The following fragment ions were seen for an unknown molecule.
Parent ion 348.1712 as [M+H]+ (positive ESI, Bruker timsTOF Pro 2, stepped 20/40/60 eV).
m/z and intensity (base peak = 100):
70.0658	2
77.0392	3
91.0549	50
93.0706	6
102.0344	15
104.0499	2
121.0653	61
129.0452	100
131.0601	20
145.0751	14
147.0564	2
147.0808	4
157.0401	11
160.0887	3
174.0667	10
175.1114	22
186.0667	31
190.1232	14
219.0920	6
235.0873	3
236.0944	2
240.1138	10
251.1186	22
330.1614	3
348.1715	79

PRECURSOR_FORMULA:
C21H22N3O2+
Formula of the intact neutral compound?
C21H21N3O2
Count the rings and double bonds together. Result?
13
What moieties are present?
amide, methoxy, benzene ring, pyrrolidine
What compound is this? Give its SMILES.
O(C)c1ccccc1CC1CCCN1C(=O)c1cnc2ccccc2n1
